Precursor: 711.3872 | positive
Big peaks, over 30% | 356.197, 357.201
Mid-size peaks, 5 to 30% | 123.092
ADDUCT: [2M+H]+
FORMULA: C20H25N3O3
PRECURSOR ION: C40H51N6O6+
SMILES: Cc1nn(C)c(C)c1CC(=O)N1CCC(C(=O)O)(c2ccccc2)CC1
INSTRUMENT: Bruker timsTOF Pro 2
COLLISION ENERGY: 40 eV
CCS: 270.1
